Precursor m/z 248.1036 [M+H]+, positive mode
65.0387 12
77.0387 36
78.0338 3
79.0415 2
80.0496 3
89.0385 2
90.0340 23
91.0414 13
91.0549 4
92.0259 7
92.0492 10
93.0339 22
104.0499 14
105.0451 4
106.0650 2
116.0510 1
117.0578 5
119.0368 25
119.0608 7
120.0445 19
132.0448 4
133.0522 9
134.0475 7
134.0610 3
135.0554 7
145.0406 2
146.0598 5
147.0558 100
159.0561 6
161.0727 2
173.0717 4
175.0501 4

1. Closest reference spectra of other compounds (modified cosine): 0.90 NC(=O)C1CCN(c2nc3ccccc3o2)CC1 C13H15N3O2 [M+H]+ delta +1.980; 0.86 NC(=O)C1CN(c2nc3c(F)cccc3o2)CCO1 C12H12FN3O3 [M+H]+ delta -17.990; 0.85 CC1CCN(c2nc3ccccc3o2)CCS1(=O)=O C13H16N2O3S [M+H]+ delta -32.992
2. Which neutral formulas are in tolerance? C7H16F3N3OS (-1.2 ppm), C12H13N3O3 (+2.6 ppm), C7H13F4N3O2 (+7.8 ppm), C12H16ClF2N (+9.7 ppm); 14 CHNOPSFCl formulas within 10 ppm
3. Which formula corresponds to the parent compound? C12H13N3O3
4. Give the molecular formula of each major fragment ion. 147.0558 C8H7N2O+; 119.0368 C7H5NO+; 77.0387 C6H5+
5. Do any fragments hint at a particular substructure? 77.0387 = phenyl
6. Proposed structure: NC(=O)C1CN(c2nc3ccccc3o2)CCO1
7. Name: 4-(1,3-benzoxazol-2-yl)morpholine-2-carboxamide
8. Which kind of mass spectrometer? Bruker timsTOF Pro 2
9. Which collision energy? 60 eV
10. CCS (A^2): 149.3
